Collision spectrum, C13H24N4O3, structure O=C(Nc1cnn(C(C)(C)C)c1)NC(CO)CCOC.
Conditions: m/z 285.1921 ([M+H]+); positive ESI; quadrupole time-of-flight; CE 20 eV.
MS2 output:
84.056 (18), 102.092 (24), 120.102 (100), 140.119 (65), 146.081 (7), 197.104 (24), 211.120 (28), 229.131 (8), 253.167 (79), 267.183 (54), 285.195 (13)
